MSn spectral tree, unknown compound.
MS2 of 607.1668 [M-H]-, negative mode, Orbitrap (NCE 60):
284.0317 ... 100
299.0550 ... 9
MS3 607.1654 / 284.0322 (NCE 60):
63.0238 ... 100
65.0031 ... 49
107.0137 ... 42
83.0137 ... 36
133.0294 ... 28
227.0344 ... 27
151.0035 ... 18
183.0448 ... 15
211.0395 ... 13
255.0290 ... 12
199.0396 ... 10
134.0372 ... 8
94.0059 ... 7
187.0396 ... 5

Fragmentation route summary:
C28H31O15-, minus C13H23O9 gives C15H8O6-
Q: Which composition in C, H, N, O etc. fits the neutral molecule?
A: C28H32O15
Q: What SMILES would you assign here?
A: COc1ccc(-c2cc(=O)c3c(O)cc(OC4OC(COC5OC(C)C(O)C(O)C5O)C(O)C(O)C4O)cc3o2)cc1O
Q: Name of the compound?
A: diosmin
